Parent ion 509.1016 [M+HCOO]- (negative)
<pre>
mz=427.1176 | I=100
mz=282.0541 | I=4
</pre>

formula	C22H18Cl2N8
groups	nitrile; benzene ring; pyridine; imidazole; pyrimidine; aryl chloride
smiles	Cc1cnc(-c2cnc(NCCNc3ccc(C#N)cn3)nc2-c2ccc(Cl)cc2Cl)[nH]1
instrument	Orbitrap ID-X
collision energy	NCE 20%
